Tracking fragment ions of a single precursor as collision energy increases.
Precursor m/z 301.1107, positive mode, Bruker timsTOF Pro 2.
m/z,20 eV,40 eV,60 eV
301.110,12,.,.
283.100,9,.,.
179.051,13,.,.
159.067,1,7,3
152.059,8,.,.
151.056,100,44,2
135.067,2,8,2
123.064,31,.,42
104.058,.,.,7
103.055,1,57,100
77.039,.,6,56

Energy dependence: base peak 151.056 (C9H8FO+) at low CE -> 103.055 (C8H7+) at high CE.
How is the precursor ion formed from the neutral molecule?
[M+H]+
MS2 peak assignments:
179.051 C10H8FO2+, 151.056 C9H8FO+, 103.055 C8H7+
Q: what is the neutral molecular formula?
C15H13FN4O2
Report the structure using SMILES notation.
Cc1n[nH]c(NC(=O)C2COc3ccc(F)cc3C2)c1C#N
